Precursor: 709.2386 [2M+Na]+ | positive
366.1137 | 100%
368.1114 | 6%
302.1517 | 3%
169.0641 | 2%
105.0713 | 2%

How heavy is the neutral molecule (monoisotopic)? 343.1242. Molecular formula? C19H21NO3S. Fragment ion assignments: 366.1137 C19H21NNaO3S+. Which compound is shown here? 1'-[(3-methylphenyl)methanesulfonyl]-3H-spiro[2-benzofuran-1,3'-pyrrolidine]. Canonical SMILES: Cc1cccc(CS(=O)(=O)N2CCC3(C2)OCc2ccccc23)c1. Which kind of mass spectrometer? Bruker timsTOF Pro 2. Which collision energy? 60 eV. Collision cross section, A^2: 260.4.
